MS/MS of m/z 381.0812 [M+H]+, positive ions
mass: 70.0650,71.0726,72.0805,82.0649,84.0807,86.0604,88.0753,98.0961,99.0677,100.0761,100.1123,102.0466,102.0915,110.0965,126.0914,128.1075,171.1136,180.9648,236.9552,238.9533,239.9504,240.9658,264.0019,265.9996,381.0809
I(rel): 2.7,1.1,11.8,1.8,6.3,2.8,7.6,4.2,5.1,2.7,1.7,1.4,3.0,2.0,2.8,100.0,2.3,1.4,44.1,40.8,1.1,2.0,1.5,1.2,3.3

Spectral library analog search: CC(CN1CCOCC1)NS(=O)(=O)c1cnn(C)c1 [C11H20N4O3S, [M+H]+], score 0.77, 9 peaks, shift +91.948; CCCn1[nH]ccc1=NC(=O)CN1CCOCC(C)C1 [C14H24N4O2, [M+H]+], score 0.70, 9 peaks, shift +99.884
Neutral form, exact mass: 380.0736
Give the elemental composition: C17H21BrN2O3
Peak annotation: 236.9552 C10H6BrO2+; 128.1075 C7H14NO+; 72.0805 C4H10N+
Structure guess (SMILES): c1(Br)ccc2oc(C(=O)NC(C)C3CN(C)CCO3)c(C)c2c1
MS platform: Bruker timsTOF Pro 2
Which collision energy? 40 eV
Collision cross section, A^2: 194.5
